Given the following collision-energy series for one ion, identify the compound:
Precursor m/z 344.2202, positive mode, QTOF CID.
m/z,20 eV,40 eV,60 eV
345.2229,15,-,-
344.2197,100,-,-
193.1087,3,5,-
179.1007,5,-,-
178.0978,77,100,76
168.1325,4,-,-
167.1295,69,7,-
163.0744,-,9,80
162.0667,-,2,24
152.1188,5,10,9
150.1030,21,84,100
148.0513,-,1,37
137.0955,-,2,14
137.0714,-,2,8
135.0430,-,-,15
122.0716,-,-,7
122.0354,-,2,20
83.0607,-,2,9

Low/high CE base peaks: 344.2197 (C17H26N7O+) / 150.1030 (C8H12N3+).
Adduct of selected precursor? [M+H]+. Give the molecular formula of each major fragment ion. 178.0978 C9H12N3O+, 167.1295 C8H15N4+, 162.0667 C8H8N3O+, 152.1188 C8H14N3+, 150.1030 C8H12N3+, 148.0513 C7H6N3O+, 122.0354 C5H4N3O+. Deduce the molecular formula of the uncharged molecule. C17H25N7O. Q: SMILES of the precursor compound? CCc1nc2n(n1)CCCC2NC(=O)Nc1cnc(C(C)(C)C)nc1.
